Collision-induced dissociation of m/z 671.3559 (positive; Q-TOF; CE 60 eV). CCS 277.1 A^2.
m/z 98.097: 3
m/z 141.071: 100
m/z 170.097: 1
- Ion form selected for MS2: [2M+H]+
- What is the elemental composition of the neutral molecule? C19H21N5O
- Top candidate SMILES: C1CCCC1N(Cc1cccc2ccccc12)C(=O)Cn1cnnn1
